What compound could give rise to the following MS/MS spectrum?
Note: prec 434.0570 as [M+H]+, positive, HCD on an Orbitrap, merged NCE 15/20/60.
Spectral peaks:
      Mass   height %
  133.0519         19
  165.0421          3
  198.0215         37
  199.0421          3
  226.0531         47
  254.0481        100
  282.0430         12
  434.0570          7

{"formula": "C19H16ClN3O5S", "name": "4-{[3-(2-CHLOROPHENYL)-1,2,4-OXADIAZOL-5-YL]METHYL}-6-(ETHANESULFONYL)-3,4-DIHYDRO-2H-1,4-BENZOXAZIN-3-ONE", "smiles": "CCS(=O)(=O)c1ccc2c(c1)N(Cc1nc(-c3ccccc3Cl)no1)C(=O)CO2"}
